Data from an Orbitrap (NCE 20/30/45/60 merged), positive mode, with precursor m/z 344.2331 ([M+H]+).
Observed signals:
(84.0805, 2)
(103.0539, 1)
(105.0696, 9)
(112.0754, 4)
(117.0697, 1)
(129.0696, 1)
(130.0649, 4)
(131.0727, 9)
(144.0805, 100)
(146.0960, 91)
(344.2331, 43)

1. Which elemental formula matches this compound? C20H29N3O2
2. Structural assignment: CC(C)C(=O)N1CCC(C(=O)NC2CN(C)Cc3ccccc32)CC1
